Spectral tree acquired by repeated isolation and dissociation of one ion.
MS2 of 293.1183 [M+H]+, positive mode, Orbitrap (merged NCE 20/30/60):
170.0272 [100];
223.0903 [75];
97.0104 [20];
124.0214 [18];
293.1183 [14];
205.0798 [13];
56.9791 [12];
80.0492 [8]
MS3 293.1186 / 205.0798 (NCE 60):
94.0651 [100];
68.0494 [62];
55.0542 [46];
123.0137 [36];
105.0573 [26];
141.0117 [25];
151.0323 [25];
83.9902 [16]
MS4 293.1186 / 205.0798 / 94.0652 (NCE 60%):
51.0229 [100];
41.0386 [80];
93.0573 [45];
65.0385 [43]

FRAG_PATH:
C12H17N6OS+, minus CH4N4O gives C11H13N2S+
formula	C12H16N6OS
smiles	O=C(NC(c1nn[nH]n1)C(C)C)c1csc(C2CC2)n1
